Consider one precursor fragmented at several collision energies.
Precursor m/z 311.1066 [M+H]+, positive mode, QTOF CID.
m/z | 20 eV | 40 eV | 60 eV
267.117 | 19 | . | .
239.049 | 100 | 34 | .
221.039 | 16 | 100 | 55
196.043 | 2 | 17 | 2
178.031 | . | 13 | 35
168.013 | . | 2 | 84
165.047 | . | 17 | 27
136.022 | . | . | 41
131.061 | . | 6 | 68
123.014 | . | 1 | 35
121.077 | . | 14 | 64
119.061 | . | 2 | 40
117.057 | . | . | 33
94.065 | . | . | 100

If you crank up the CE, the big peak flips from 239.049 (C10H11N2O3S+) to 94.065 (C6H8N+).
- Chemical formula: C14H18N2O4S
- What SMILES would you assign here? O=C(O)c1csc(C2CCN(C(=O)OCC3CC3)CC2)n1
